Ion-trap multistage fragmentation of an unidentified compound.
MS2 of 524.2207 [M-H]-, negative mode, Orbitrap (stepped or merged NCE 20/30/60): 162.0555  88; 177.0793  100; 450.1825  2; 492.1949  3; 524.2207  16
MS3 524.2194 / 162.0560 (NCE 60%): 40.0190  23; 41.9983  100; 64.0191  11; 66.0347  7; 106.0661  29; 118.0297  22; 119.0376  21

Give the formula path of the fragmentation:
C31H30N3O5-, minus C22H22N2O3 gives C9H8NO2-
formula: C31H31N3O5
class: Benzodiazines
smiles: COc1ccc(C2Nc3ccccc3C(=O)N2Cc2ccco2)cc1COc1c(C)cc(NC(C)=O)cc1C
